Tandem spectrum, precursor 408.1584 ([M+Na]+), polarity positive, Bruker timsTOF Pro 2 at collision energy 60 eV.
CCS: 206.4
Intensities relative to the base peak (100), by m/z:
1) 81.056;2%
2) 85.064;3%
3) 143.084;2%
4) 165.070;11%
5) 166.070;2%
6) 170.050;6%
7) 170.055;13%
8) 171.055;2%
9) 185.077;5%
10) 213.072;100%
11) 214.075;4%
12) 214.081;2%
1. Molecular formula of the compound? C22H24FNO4
2. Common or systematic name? 3-(1-{3-fluoro-4'-methyl-[1,1'-biphenyl]-4-yl}-N-(oxan-4-yl)formamido)propanoic acid
3. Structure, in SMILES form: Cc1ccc(-c2ccc(C(=O)N(CCC(=O)O)C3CCOCC3)c(F)c2)cc1
